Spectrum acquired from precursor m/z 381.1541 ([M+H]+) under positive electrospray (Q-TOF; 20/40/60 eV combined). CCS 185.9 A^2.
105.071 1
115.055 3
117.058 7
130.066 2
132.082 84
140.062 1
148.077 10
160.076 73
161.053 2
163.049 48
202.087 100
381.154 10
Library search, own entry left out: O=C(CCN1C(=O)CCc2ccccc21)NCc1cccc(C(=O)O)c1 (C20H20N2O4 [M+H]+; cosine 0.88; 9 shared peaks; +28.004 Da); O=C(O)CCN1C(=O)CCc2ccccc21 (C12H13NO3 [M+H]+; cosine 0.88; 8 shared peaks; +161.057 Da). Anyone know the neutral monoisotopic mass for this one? 380.1460. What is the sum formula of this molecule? C18H19F3N4O2. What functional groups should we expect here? amide, lactam, benzene ring, pyrazole, trifluoromethyl. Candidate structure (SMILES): Cn1cc(CNC(=O)CCN2C(=O)CCc3ccccc32)c(C(F)(F)F)n1.
